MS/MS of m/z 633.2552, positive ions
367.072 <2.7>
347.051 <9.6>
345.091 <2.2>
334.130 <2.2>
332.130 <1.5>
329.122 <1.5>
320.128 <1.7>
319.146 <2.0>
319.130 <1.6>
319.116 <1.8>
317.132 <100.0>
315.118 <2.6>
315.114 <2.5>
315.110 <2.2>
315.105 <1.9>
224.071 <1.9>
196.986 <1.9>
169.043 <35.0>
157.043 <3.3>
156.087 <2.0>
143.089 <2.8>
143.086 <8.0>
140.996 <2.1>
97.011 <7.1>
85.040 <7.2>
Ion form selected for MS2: [2M+H]+
Neutral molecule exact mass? 316.1245
Provide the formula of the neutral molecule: C17H20N2O2S
Identify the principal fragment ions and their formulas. 169.043 C7H9N2OS+, 157.043 C6H9N2OS+, 143.086 C11H11+, 97.011 C5H5S+, 85.040 C3H5N2O+
Deduced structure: O=C(NCc1ccsc1)NCC1CCOC1c1ccccc1
Instrument: Bruker timsTOF Pro 2
Collision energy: stepped 20/40/60 eV
CCS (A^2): 241.3
